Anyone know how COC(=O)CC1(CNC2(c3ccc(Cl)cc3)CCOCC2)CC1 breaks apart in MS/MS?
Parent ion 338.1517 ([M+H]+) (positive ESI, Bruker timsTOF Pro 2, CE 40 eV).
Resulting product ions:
strong (>30%): 125.0158 165.0473 137.0158 139.0315 151.0315 130.0781 85.0655
medium (5-30%): 127.0758
CCS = 178.1
